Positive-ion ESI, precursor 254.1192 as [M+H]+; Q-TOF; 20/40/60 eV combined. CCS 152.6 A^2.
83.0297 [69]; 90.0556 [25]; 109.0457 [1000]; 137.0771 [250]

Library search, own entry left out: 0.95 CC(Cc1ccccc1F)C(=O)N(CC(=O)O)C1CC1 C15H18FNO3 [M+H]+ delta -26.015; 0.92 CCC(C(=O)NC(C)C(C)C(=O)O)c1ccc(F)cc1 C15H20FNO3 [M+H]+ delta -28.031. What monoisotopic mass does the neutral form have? 253.1114. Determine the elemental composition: C13H16FNO3. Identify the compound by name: (2R)-2-{2-[(2-fluorophenyl)methyl]propanamido}propanoic acid. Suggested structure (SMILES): CC(Cc1ccccc1F)C(=O)NC(C)C(=O)O.
